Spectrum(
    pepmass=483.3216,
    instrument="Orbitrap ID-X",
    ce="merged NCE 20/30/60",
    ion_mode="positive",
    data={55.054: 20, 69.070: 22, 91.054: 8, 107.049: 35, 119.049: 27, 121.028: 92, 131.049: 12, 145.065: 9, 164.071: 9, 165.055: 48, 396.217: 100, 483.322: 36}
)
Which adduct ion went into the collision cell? [M]+
Give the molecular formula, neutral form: C29H43N2O4+
Into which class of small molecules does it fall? Benzenoids > Benzene and substituted derivatives > Anilides
Which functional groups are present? ester; amide; quaternary ammonium; benzene ring; long alkyl chain
Annotated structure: CCCCCCCCOc1ccccc1C(=O)Nc1ccc(C(=O)OCC[N+](C)(CC)CC)cc1
Compound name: Otilonium
